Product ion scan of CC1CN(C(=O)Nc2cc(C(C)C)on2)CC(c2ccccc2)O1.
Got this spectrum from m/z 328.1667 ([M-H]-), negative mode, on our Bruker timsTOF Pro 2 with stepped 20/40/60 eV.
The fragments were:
110.062   5 C6H8NO-
116.050   3 C8H6N-
124.064   5 C6H8N2O-
125.072   25 C6H9N2O-
132.082   49 C9H10N-
176.108   29 C11H14NO-
244.110   3 C13H14N3O2-
328.168   100 C18H22N3O3-
